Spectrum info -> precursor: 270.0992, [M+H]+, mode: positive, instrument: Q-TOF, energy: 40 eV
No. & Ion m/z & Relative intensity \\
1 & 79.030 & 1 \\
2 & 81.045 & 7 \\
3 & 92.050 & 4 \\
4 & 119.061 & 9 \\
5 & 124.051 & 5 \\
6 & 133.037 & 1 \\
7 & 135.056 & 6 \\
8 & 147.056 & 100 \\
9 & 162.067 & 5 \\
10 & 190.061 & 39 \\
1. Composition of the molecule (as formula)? C13H11N5O2
2. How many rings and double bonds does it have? 11
3. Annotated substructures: amide, benzene ring, imidazole
4. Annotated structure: O=C(NCc1ccc2[nH]c(=O)[nH]c2c1)c1cnccn1
5. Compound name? N-[(2-oxo-2,3-dihydro-1H-1,3-benzodiazol-5-yl)methyl]pyrazine-2-carboxamide
